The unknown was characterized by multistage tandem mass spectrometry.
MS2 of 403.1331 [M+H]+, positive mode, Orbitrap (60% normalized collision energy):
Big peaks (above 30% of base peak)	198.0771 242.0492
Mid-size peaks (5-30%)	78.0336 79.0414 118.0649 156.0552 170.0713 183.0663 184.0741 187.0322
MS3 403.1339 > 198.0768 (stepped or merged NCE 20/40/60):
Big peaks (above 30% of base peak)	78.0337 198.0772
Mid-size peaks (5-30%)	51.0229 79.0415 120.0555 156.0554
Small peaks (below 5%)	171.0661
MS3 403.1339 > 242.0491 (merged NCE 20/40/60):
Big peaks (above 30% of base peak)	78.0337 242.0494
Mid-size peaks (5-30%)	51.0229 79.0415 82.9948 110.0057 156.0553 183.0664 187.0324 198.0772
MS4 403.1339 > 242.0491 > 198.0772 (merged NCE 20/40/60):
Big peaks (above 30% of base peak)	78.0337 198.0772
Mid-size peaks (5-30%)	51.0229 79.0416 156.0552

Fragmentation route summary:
C21H19N6OS+ -(C11H11NOS)-> C10H8N5+
C21H19N6OS+ -(C10H11NO)-> C11H8N5S+ -(CS)-> C10H8N5+
FORMULA: C21H18N6OS
SMILES: O=C(CSc1nnc2ccc(-c3cccnc3)nn12)N1CCCc2ccccc21
